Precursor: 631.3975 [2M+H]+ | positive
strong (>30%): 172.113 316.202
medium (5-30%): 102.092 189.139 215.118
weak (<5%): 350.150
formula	C18H25N3O2
smiles	Cc1ccc2c(CCNC(=O)NC3CCOCC3)cn(C)c2c1
instrument	Bruker timsTOF Pro 2
collision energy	stepped 20/40/60 eV
ccs	254.6
